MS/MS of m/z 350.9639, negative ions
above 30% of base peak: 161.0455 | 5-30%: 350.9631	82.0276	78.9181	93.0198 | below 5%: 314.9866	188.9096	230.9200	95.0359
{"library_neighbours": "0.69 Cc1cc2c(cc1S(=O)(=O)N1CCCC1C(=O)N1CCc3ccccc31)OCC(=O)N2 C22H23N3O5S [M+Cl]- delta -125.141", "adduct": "[M-H]-", "neutral_mass": "351.9727", "formula": "C13H10BrClN4O", "fragments": "314.9866 C13H8BrN4O-; 188.9096 C6H3BrCl-; 161.0455 C7H5N4O-; 82.0276 C2H2N4-; 78.9181 Br-", "diagnostic_ions": "78.9181 = bromide", "smiles": "Clc1cc(Br)ccc1-c1ccc(CNc2ncn[nH]2)o1", "name": "N-{[5-(4-bromo-2-chlorophenyl)furan-2-yl]methyl}-1H-1,2,4-triazol-3-amine", "instrument": "Orbitrap ID-X", "collision_energy": "NCE 20"}
